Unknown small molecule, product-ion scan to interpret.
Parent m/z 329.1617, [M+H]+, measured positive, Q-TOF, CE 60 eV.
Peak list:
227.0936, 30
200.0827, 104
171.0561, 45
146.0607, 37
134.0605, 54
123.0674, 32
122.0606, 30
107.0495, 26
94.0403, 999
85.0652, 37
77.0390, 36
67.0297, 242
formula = C17H20N4O3
smiles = Cc1ccc(NC(=O)c2nccnc2N)c(OCC2CCCO2)c1
name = 3-amino-N-{4-methyl-2-[(oxolan-2-yl)methoxy]phenyl}pyrazine-2-carboxamide
